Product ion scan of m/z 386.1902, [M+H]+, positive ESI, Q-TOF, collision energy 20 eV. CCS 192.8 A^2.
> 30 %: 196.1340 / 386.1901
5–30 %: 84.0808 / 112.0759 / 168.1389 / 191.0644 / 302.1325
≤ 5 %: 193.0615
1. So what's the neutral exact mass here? 385.1824
2. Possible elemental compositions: C21H27N3O2S (+1.4 ppm), C11H25F2N9O2S (+2.4 ppm), C18H25F6NO (-2.9 ppm), C12H28ClN7O5 (-2.9 ppm); 73 CHNOPSFCl formulas within 10 ppm
3. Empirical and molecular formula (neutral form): C21H27N3O2S
4. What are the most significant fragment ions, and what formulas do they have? 302.1325 C16H20N3OS+; 196.1340 C11H18NO2+; 191.0644 C10H11N2S+; 168.1389 C10H18NO+; 112.0759 C6H10NO+
5. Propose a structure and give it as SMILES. CCC(C)C(=O)N1CCCC(C(=O)N(C)c2ncc(-c3ccccc3)s2)C1
